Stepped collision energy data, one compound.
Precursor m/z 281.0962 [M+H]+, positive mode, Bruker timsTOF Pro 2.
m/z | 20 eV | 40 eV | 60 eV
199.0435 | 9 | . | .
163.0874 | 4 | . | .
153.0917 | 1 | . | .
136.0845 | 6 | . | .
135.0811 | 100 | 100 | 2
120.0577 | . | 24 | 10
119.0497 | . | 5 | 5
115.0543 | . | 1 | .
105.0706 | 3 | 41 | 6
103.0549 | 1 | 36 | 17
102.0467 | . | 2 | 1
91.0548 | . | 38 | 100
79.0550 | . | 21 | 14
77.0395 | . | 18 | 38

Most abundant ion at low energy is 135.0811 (C9H11O+); at high energy it is 91.0548 (C7H7+).
Q: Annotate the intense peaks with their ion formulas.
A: 135.0811 C9H11O+; 120.0577 C8H8O+; 105.0706 C8H9+; 103.0549 C8H7+; 91.0548 C7H7+; 77.0395 C6H5+
Q: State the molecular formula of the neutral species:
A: C13H16N2O3S
Q: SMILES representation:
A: COc1cc(S(=O)(=O)n2ccc(C)n2)c(C)cc1C
